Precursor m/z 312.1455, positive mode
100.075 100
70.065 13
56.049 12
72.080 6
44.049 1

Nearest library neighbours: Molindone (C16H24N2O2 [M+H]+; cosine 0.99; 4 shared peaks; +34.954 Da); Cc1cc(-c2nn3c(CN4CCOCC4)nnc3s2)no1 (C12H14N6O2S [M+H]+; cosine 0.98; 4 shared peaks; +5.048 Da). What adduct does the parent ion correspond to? [M+H]+. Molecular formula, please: C16H17N5O2. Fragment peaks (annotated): 100.075 C5H10NO+, 72.080 C4H10N+, 70.065 C4H8N+, 56.049 C3H6N+. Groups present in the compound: amide; tertiary amine; nitrile; benzene ring; morpholine; pyrazole. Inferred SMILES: N#Cc1cnn(-c2ccccc2)c1NC(=O)CN1CCOCC1. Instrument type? Orbitrap ID-X. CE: 60% (normalized).
